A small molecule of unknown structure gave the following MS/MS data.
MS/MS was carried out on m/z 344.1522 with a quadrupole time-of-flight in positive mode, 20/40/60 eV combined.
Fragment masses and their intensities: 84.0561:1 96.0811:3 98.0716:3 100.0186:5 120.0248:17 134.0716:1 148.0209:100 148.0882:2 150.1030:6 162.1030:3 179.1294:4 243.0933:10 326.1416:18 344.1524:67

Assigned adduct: [M+H]+. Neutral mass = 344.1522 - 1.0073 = 343.1449 Da.
Accurate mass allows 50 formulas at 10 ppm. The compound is C17H18FN5O2 (+1.4 ppm, 11 rings plus double bonds).
Major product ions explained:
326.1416 C17H17FN5O+, loss of water (H2O)
243.0933 C14H12FN2O+, loss of C3H7N3O
150.1030 C8H12N3+, loss of C9H7FN2O2
148.0209 C8H3FNO+, loss of C9H16N4O
120.0248 C7H3FN+, loss of C10H16N4O2
These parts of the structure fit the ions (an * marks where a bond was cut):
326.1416 *C1(Cc2nncn2C)CCCN(C(=O)c2ccc(F)c(C#N)c2)C1
243.0933 *CC1(*)CCCN(C(=O)c2ccc(F)c(C#N)c2)C1
148.0209 *C(=O)c1ccc(F)c(C#N)c1
120.0248 *c1ccc(F)c(C#N)c1
Formula C17H18FN5O2 - structure C1CCN(C(=O)c2ccc(F)c(C#N)c2)CC1(O)Cc1nncn1C.
